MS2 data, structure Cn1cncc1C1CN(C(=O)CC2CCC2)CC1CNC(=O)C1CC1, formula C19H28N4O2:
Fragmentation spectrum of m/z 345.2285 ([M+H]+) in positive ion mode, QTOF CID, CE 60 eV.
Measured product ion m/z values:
95.0609; 27 <C5H7N2+> | 109.0766; 50 <C6H9N2+> | 121.0764; 32 <C7H9N2+> | 123.0913; 30 <C7H11N2+> | 135.0921; 85 <C8H11N2+> |
138.1033; 63 <C7H12N3+> | 152.1189; 62 <C8H14N3+> | 181.1457; 100 <C9H17N4+>
